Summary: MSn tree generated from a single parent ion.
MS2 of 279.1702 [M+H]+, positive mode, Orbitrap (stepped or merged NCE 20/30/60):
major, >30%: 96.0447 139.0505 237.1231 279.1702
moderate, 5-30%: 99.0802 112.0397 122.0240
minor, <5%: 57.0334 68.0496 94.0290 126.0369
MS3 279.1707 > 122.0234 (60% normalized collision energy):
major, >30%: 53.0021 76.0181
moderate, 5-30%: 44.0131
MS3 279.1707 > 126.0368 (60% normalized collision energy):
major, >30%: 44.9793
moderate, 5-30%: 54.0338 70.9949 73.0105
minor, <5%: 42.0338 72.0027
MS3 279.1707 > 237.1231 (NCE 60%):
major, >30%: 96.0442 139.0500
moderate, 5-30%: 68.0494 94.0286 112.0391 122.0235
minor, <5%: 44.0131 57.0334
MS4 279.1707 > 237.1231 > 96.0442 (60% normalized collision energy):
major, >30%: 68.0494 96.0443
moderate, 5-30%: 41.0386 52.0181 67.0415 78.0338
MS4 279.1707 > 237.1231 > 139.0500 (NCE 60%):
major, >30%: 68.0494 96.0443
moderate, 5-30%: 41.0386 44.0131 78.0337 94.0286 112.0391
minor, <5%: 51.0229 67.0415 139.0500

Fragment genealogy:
C15H23N2O3+ -(C9H19NO)-> C6H4NO2+
C15H23N2O3+ -(C3H6)-> C12H17N2O3+ -(C7H11NO2)-> C5H6NO+
C15H23N2O3+ -(C3H6)-> C12H17N2O3+ -(C6H10O)-> C6H7N2O2+
Formula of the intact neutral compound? C15H22N2O3
Suggested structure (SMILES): CC(C)Oc1cncc(C(=O)NC2(C)CCCOC2)c1
